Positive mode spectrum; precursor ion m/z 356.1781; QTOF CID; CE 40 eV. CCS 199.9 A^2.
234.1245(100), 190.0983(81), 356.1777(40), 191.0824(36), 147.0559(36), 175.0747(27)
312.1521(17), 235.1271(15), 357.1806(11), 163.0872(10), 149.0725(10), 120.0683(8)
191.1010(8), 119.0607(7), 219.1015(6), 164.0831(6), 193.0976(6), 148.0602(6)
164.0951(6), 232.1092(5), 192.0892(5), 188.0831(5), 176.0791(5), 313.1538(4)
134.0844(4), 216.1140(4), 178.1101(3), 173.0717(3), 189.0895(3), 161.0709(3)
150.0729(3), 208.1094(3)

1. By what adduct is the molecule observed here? [M+H]+
2. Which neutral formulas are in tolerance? C20H22FN3O2 (+3.4 ppm), C12H26FN5O4S (+5.3 ppm), C13H27F2N5S2 (+9.1 ppm); 47 CHNOPSFCl formulas within 10 ppm
3. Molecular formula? C20H22FN3O2
4. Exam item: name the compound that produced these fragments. 6-(morpholin-4-yl)-N-[(1r,3r)-3-(2-fluorophenyl)cyclobutyl]pyridine-3-carboxamide
5. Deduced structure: O=C(NC1CC(c2ccccc2F)C1)c1ccc(N2CCOCC2)nc1
